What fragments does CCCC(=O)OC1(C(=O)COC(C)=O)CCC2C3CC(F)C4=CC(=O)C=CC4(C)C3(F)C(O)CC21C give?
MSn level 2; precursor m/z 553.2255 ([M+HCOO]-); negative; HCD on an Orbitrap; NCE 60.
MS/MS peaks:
over 30%: 87.045 [C4H7O2-]; 44.998 [CHO2-]
5 to 30%: 59.013 [C2H3O2-]
up to 5%: 342.125; 322.120; 303.101
